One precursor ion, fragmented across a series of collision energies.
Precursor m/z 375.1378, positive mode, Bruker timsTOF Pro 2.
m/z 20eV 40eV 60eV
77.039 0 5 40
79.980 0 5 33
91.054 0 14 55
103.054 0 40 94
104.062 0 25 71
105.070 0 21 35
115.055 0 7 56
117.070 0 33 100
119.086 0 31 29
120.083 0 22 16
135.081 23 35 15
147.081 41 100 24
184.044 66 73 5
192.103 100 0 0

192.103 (C11H14NO2+) rules the low-energy spectrum, and 117.070 (C9H9+) rules the high-energy one.
Adduct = [M+H]+
Formula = C19H22N2O4S
Smiles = CC(NC(=O)COc1ccc2c(c1)CCC2)c1cccc(S(N)(=O)=O)c1
